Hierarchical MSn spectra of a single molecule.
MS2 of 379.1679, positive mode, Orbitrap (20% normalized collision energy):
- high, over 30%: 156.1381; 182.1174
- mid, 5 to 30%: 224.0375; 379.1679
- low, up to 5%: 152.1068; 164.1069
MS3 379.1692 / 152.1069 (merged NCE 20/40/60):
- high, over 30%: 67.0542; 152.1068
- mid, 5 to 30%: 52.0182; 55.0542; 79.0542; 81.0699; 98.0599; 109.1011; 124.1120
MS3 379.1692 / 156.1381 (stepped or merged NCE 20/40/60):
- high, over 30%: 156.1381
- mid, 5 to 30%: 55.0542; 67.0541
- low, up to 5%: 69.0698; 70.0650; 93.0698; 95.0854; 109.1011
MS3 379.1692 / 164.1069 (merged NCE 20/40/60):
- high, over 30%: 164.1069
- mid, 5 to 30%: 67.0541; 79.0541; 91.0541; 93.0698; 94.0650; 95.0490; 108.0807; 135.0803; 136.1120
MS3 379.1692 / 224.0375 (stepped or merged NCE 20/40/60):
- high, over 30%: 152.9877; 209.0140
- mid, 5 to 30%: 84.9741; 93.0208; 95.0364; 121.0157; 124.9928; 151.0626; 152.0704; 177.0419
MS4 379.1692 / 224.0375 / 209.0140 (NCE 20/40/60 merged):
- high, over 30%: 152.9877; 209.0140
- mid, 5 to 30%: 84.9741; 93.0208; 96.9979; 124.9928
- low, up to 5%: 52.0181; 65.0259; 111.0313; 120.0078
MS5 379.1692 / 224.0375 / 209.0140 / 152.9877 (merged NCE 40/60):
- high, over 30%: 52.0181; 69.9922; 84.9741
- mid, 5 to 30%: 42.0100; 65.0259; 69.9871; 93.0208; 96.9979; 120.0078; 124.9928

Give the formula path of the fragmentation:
C19H27N2O4S+, minus C10H13NO3S gives C9H14NO+
C19H27N2O4S+, minus C10H9NO3S gives C9H18NO+
C19H27N2O4S+, minus C9H13NO3S gives C10H14NO+
C19H27N2O4S+, minus C9H17NO gives C10H10NO3S+, minus CH3 gives C9H7NO3S+, minus C3H4O gives C6H3NO2S+
ADDUCT: [M+H]+
FORMULA: C19H26N2O4S
SMILES: CSc1cc2c(cc1NC(=O)N1CCC(C3CCOCC3)C1)OCCO2
